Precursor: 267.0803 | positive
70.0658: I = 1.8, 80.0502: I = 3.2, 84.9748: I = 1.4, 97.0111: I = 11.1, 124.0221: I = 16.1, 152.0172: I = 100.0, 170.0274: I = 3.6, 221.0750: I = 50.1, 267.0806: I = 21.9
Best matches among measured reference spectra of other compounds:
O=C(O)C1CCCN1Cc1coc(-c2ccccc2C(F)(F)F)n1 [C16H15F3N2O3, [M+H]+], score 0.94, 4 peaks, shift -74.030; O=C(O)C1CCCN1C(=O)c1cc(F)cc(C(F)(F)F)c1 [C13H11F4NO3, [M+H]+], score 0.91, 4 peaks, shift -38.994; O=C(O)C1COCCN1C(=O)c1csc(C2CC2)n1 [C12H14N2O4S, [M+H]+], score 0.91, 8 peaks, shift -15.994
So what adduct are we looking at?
[M+H]+
What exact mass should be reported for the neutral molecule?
266.0725
Possible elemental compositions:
C12H14N2O3S (+1.9 ppm), C9H12F6O2 (-4.2 ppm), C8H14N2O8 (-7.5 ppm); 31 CHNOPSFCl formulas within 10 ppm
MolecularFormula:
C12H14N2O3S
In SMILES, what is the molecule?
O=C(O)C1CCCN1C(=O)c1csc(C2CC2)n1
MS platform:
Bruker timsTOF Pro 2
Collision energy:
20/40/60 eV combined
Collision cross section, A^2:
156.8
